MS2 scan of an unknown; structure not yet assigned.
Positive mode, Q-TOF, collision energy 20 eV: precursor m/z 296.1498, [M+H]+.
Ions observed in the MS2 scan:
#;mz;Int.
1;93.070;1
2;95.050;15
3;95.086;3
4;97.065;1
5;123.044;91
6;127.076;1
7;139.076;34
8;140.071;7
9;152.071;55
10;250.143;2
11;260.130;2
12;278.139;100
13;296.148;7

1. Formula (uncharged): C15H21NO5
2. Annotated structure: O=C(O)C(CNC(=O)c1oc(C)cc1C)C1CCOCC1
3. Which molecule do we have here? 3-[(3,5-dimethylfuran-2-yl)formamido]-2-(oxan-4-yl)propanoic acid
